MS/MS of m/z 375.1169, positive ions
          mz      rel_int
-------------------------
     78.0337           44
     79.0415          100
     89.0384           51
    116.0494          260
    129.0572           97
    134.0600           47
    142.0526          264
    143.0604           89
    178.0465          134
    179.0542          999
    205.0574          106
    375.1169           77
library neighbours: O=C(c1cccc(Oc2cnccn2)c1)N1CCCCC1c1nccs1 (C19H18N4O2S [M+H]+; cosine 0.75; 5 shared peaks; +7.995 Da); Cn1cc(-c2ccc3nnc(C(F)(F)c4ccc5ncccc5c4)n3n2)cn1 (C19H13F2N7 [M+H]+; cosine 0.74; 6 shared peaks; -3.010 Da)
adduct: [M+H]+
formula: C20H12F2N6
precursor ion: C20H13F2N6+
fragments: 179.0542 C10H7F2N+; 178.0465 C10H6F2N+; 78.0337 C5H4N+
smiles: c1cnccc1-c1ccc2nnc(C(F)(F)c3ccc4ncccc4c3)n2n1
instrument: Orbitrap ID-X
collision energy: 60% (normalized)
